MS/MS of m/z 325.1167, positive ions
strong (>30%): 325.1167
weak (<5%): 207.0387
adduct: [M+H]+
neutral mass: 324.1096
formula: C19H17FN2S
precursor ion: C19H18FN2S+
smiles: Fc1ccc(-c2csc(N3CCC(c4ccccc4)C3)n2)cc1
instrument: Orbitrap ID-X
collision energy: NCE 20%
